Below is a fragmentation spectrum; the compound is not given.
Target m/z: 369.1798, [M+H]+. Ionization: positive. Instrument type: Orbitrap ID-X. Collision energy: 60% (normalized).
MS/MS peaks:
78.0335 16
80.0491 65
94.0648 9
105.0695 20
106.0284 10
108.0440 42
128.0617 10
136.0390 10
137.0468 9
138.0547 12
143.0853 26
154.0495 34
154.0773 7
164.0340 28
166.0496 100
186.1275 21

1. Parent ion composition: C21H25N2O4+
2. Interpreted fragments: 186.1275 C13H16N+, 166.0496 C8H8NO3+, 164.0340 C8H6NO3+, 143.0853 C11H11+, 108.0440 C6H6NO+, 105.0695 C8H9+, 80.0491 C5H6N+, 78.0335 C5H4N+
3. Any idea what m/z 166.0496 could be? C8H8NO3+
4. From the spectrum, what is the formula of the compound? C21H24N2O4
5. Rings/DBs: 11
6. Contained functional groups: ester; amide; alcohol; methoxy; benzene ring; pyridine; piperidine
7. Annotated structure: O(C)C(=O)c1cncc(C(=O)N2CCC(C(O)c3ccccc3C)CC2)c1
